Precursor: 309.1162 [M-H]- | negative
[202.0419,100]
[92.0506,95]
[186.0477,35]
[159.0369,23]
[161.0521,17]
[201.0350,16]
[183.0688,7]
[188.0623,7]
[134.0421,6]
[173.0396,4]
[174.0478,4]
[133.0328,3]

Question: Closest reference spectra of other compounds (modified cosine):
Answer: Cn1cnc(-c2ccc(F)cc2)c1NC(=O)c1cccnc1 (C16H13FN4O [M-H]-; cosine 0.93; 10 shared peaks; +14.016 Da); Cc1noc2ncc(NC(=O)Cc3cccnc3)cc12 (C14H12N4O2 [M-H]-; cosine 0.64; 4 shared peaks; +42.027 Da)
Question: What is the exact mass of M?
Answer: 310.1230
Question: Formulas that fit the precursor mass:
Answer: C17H15FN4O (+1.6 ppm), C9H19F5N4S (-5.1 ppm), C12H15F5N4 (+5.8 ppm); 39 CHNOPSFCl formulas within 10 ppm
Question: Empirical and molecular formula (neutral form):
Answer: C17H15FN4O
Question: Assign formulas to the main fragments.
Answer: 202.0419 C10H5FN3O-; 186.0477 C10H5FN3-; 161.0521 C9H6FN2-; 159.0369 C9H4FN2-; 92.0506 C6H6N-
Question: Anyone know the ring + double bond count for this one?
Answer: 12
Question: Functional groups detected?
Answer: amide; benzene ring; pyridine; imidazole; aryl fluoride
Question: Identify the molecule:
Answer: N-[4-(4-fluorophenyl)-1-methyl-1H-imidazol-5-yl]-6-methylpyridine-3-carboxamide
Question: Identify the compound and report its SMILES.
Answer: c1nc(C)ccc1C(=O)Nc1c(-c2ccc(F)cc2)ncn1C
Question: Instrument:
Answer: Bruker timsTOF Pro 2
Question: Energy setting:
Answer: 60 eV
Question: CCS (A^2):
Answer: 174.9
